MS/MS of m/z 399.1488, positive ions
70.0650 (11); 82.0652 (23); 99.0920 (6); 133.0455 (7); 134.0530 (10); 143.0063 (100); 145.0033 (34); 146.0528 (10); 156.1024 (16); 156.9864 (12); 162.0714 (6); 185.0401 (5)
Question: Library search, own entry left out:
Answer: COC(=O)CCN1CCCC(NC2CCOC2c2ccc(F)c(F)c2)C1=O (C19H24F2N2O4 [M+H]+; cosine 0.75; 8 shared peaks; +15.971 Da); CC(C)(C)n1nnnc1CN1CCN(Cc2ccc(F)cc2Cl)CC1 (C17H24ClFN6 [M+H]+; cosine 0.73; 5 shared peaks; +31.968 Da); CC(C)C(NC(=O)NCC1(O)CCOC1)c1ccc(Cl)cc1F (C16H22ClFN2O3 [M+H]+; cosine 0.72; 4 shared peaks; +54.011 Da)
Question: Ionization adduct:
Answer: [M+H]+
Question: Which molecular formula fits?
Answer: C19H24ClFN2O4
Question: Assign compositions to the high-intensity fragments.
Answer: 156.9864 C7H3ClFO+, 156.1024 C8H14NO2+, 146.0528 C10H7F+, 143.0063 C7H5ClF+, 134.0530 C9H7F+, 133.0455 C9H6F+, 82.0652 C5H8N+, 70.0650 C4H8N+
Question: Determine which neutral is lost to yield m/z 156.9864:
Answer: C12H22N2O3
Question: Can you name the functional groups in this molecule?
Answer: ester, lactam, methoxy, secondary amine, benzene ring, aryl fluoride, aryl chloride
Question: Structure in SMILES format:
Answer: COC(=O)CCN1CCCC(NC2CCOC2c2ccc(Cl)c(F)c2)C1=O
Question: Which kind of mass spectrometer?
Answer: Bruker timsTOF Pro 2
Question: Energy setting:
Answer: 60 eV
Question: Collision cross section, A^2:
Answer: 190.7
